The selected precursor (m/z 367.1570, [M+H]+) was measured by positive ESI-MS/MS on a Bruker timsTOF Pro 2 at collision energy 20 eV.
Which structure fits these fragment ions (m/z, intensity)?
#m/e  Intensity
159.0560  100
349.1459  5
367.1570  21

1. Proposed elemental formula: C20H19FN4O2
2. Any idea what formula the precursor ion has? C20H20FN4O2+
3. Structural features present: amide, lactam, benzene ring, imidazole, aryl fluoride
4. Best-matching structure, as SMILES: c12cc(C(=O)NC3CCN(Cc4ccc(F)cc4)C3=O)ccc1n(C)cn2
5. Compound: N-{1-[(4-fluorophenyl)methyl]-2-oxopyrrolidin-3-yl}-1-methyl-1H-1,3-benzodiazole-5-carboxamide
